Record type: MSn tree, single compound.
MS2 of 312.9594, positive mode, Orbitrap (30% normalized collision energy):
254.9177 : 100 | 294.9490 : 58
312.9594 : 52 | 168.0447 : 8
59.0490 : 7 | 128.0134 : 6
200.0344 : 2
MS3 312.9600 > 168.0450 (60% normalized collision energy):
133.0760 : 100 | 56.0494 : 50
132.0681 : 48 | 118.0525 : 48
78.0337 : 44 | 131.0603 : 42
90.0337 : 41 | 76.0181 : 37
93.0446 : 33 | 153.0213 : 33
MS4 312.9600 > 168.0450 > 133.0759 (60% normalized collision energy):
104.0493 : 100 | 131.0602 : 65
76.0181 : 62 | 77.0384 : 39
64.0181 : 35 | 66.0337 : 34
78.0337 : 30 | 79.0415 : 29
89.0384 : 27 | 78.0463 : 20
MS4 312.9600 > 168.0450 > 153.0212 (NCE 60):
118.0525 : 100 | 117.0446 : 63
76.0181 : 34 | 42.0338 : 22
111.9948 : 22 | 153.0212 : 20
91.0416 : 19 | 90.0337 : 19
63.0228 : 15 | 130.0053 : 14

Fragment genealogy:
C8H11ClIN2O+ -(H2IO)-> C8H9ClN2+ -(Cl)-> C8H9N2+
C8H11ClIN2O+ -(H2IO)-> C8H9ClN2+ -(CH3)-> C7H6ClN2+
{"adduct": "[M+H]+", "formula": "C8H10ClIN2O", "smiles": "CC(CO)Nc1cc(I)c(Cl)cn1"}
